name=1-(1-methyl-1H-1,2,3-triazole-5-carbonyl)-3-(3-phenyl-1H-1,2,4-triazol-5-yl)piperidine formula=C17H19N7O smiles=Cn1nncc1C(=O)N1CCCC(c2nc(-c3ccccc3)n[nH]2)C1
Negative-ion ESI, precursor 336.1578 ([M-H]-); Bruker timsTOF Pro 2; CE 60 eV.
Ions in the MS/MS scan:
Abundant (30-100%):
170.073
Less abundant (5-30%):
157.065 158.072 182.060 196.087 197.083 225.113 227.131
CCS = 275.9
